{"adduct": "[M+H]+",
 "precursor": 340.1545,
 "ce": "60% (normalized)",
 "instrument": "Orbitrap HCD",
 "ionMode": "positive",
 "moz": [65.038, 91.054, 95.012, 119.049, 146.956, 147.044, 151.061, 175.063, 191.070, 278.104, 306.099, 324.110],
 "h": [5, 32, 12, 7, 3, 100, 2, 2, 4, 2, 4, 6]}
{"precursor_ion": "C20H22NO4+", "formula": "C20H21NO4", "smiles": "CC(C)c1ccc(OCC(=O)NCc2ccc(-c3ccco3)o2)cc1"}
